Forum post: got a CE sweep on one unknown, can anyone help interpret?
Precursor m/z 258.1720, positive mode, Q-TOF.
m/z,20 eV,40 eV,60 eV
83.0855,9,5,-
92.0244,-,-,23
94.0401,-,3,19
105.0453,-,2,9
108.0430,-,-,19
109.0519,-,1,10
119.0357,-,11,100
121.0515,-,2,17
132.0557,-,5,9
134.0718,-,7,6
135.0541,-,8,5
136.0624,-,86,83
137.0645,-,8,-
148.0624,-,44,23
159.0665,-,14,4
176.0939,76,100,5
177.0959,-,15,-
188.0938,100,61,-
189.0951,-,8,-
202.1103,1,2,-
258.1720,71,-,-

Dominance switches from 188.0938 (C9H10N5+) to 119.0357 (C5H3N4+) across the collision energy range.
{"adduct": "[M+H]+", "fragments": "188.0938 C9H10N5+, 176.0939 C8H10N5+, 159.0665 C8H7N4+, 148.0624 C6H6N5+, 136.0624 C5H6N5+, 121.0515 C5H5N4+, 119.0357 C5H3N4+", "formula": "C14H19N5", "smiles": "CC1(C)CC1CNc1ncnc2c1ncn2C1CC1", "name": "9-cyclopropyl-N-[(2,2-dimethylcyclopropyl)methyl]-9H-purin-6-amine"}
